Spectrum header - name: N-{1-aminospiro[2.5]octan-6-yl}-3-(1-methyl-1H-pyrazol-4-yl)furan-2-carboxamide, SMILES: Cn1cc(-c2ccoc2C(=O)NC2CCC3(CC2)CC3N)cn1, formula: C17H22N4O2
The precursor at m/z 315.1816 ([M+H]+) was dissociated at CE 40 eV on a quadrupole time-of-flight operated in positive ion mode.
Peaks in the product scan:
HIGH (above 30% of base peak) at m/z 124.113; 175.051.
MID (5-30%) at m/z 119.061; 134.025; 160.028.
LOW (below 5%) at m/z 79.056; 81.071; 96.082; 107.087; 147.056; 192.078.
